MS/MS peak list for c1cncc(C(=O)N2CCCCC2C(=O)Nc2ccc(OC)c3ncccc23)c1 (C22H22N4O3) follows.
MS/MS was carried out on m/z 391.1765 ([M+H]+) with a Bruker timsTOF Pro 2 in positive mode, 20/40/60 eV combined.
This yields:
# mz	rel. int.	Ion
78.034	14	C5H4N+
84.081	4	C5H10N+
106.029	54	C6H4NO+
159.056	16	C9H7N2O+
160.064	20	C9H8N2O+
170.048	2	C10H6N2O+
175.087	25	C10H11N2O+
185.071	2	C11H9N2O+
186.043	2	C10H6N2O2+
189.103	20	C11H13N2O+
201.066	4	C11H9N2O2+
217.098	4	C12H13N2O2+
265.086	6
280.109	43	C16H14N3O2+
391.177	100	C22H23N4O3+
Ion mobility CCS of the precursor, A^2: 196.9
